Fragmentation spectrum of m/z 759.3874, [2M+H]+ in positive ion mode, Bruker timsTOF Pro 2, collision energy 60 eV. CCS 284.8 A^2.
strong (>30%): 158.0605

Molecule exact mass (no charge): 379.1896. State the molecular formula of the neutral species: C22H25N3O3. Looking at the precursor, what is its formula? C44H51N6O6+. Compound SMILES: Cc1cc(C(=O)NC2CCN(C(=O)c3cn(C)c4ccccc34)CC2)c(C)o1.
